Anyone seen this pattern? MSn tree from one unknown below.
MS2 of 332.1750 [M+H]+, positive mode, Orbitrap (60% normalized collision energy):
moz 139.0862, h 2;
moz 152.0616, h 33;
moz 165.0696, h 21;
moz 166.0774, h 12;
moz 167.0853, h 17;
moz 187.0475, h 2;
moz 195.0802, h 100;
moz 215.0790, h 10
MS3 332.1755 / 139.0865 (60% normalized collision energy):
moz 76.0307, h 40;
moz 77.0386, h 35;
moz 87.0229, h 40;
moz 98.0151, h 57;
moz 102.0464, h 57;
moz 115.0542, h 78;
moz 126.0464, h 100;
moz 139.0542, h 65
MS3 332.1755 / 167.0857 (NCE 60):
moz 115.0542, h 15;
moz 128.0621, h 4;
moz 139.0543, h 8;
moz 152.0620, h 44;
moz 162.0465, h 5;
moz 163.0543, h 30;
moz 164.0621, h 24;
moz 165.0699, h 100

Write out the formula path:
C21H22N3O+, minus C8H11N3O gives C13H11+
Formula	C21H21N3O
Smiles	Cn1nc2c(c1NC(=O)c1ccc(Cc3ccccc3)cc1)CCC2
